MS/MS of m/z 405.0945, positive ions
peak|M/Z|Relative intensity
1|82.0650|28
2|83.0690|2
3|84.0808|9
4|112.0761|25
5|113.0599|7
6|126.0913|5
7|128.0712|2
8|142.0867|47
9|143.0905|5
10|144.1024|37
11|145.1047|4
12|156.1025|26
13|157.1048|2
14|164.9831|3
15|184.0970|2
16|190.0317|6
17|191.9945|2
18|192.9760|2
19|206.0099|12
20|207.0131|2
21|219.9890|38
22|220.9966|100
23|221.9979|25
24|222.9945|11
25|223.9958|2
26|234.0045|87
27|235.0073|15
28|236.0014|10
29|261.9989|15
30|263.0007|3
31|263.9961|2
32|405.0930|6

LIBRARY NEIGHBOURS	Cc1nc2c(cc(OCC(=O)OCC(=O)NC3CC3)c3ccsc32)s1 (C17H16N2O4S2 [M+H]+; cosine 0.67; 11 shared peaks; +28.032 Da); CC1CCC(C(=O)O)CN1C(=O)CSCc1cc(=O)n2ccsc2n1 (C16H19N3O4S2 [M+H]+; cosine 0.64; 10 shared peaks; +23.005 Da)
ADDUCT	[M+H]+
FORMULA	C19H20N2O4S2
SMILES	COC(=O)C1CCN(C(=O)COc2cc3sc(C)nc3c3sccc23)CC1
INSTRUMENT	Bruker timsTOF Pro 2
COLLISION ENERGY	40 eV
CCS	191.9
